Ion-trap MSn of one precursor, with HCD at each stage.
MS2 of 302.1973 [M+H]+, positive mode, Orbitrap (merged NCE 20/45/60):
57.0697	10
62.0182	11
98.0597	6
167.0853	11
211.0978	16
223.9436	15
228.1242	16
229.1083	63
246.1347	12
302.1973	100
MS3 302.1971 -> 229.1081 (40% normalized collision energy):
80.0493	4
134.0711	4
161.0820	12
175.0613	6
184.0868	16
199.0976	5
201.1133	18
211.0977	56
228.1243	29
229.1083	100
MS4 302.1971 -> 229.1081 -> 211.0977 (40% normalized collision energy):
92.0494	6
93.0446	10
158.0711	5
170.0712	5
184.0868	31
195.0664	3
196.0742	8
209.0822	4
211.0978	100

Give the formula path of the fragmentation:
C16H24N5O+ -(C4H11N)-> C12H13N4O+ -(H2O)-> C12H11N4+
Formula: C16H23N5O
Smiles: Cn1c(N2CCC(C(=O)NC(C)(C)C)C2)nc2cccnc21
Name: N-tert-butyl-1-{3-methyl-3H-imidazo[4,5-b]pyridin-2-yl}pyrrolidine-3-carboxamide
